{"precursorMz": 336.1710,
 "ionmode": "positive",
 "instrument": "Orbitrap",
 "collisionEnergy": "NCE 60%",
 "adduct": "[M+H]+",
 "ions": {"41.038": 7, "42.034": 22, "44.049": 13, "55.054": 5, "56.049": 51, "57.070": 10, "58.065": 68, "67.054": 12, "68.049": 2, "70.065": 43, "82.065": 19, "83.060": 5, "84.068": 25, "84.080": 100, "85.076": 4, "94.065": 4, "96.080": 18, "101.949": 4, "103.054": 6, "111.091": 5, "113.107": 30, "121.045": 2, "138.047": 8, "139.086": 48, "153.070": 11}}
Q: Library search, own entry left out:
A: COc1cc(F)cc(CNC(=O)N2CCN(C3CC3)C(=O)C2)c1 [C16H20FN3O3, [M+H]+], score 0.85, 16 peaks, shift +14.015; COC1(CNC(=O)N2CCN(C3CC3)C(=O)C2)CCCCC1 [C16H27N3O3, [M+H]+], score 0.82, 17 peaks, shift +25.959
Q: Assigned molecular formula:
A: C17H22FN3O3
Q: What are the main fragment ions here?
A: 139.086 C7H11N2O+; 84.080 C5H10N+; 70.065 C4H8N+; 58.065 C3H8N+; 56.049 C3H6N+
Q: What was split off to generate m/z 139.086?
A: C10H12FNO2
Q: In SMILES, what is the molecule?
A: COc1ccc(CCNC(=O)N2CCN(C3CC3)C(=O)C2)cc1F
